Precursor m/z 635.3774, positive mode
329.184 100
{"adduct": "[2M+Na]+", "formula": "C17H26N2O3", "rdbe": "6", "instrument": "Bruker timsTOF Pro 2", "collision_energy": "60 eV", "ccs": "253.9"}
